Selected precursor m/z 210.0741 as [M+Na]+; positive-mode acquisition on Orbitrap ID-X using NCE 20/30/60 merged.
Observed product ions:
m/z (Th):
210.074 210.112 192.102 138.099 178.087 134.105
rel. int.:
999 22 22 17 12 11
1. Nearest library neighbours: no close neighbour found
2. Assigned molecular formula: C8H13NO4
